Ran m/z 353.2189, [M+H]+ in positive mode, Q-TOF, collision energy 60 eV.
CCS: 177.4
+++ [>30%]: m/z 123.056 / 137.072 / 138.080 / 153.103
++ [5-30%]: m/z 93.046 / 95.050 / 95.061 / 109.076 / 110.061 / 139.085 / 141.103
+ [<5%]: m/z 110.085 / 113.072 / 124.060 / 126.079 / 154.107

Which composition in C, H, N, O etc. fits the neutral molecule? C17H28N4O4. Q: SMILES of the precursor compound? CCc1nn(C)c(OC)c1CNC(=O)CN1CCCCC(OC)C1=O. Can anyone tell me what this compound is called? N-[(3-ethyl-5-methoxy-1-methyl-1H-pyrazol-4-yl)methyl]-2-(3-methoxy-2-oxoazepan-1-yl)acetamide.
